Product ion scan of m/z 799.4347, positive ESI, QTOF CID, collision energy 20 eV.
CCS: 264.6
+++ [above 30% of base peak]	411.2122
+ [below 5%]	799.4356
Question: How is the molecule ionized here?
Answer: [2M+Na]+
Question: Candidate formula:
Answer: C19H28N6O3
